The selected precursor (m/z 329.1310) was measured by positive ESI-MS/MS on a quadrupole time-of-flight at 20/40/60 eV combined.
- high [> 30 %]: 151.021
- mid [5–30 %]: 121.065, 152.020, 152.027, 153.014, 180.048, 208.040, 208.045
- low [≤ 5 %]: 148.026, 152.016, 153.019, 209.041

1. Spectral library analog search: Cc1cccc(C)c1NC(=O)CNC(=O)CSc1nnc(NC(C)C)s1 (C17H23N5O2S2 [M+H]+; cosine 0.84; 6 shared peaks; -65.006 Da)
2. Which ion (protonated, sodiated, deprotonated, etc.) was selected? [M+H]+
3. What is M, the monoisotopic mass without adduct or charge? 328.1245
4. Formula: C18H20N2O2S
5. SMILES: c1(CC)ccccc1NC(=O)CNC(=O)c1cc2c(s1)CCC2
